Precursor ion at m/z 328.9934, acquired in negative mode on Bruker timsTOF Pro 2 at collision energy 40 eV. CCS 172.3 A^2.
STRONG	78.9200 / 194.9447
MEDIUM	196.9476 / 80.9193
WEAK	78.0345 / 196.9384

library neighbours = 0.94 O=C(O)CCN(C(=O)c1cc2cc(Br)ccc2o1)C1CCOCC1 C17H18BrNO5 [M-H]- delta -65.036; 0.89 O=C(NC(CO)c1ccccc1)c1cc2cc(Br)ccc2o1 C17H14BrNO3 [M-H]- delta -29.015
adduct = [M-H]-
neutral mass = 330.0004
formula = C15H11BrN2O2
diagnostic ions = 78.9200 = bromide
smiles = O=C(NCc1ccncc1)c1cc2cc(Br)ccc2o1
